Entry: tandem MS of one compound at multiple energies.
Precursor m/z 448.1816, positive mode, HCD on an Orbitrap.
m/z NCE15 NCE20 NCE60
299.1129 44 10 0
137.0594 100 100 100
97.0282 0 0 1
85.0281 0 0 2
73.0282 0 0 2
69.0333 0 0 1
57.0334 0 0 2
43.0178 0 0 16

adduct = [M+NH4]+
fragments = 299.1129 C14H19O7+, 137.0594 C8H9O2+, 43.0178 C2H3O+
formula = C19H26O11
smiles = c1(C(C)=O)ccc(OC2OC(COC3OCC(O)C(O)C3O)C(O)C(O)C2O)cc1
name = Bungeiside C
main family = Asteraceae
